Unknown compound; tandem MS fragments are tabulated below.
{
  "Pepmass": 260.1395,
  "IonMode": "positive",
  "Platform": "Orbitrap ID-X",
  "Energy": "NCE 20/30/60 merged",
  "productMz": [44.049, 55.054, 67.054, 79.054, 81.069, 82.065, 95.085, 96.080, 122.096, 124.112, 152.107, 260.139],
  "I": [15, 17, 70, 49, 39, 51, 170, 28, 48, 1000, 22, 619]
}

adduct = [M+H]+
formula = C14H17N3O2
smiles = c1cc(-c2noc(C34CCCCC3NCC4)n2)co1
